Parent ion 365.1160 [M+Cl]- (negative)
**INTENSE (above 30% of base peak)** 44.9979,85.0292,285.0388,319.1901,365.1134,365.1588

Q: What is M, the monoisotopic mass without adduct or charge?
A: 330.1467
Q: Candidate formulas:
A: C19H22O5 (-0.4 ppm), C12H25ClF2N4S (+2.9 ppm), C12H19FN6O4 (+4.3 ppm), C9H24Cl2N8O (+4.8 ppm); 26 CHNOPSFCl formulas within 5 ppm
Q: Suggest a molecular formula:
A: C19H22O5
Q: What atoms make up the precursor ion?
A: C19H22ClO5-
Q: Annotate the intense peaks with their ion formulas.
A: 85.0292 C4H5O2-, 44.9979 CHO2-
Q: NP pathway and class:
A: Terpenoids; Diterpenoids; Colensane and Clerodane diterpenoids
Q: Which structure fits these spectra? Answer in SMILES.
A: CC1=CC(=O)CC2C1(O)CCC(C)C21CC(c2ccoc2)OC1=O
Q: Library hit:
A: 5'-(furan-3-yl)-4a-hydroxy-4,7-dimethylspiro[5,6,7,8a-tetrahydro-1H-naphthalene-8,3'-oxolane]-2,2'-dione
Q: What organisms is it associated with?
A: Croton schiedeanus
Q: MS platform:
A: Orbitrap ID-X
Q: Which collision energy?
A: merged NCE 15/20/60
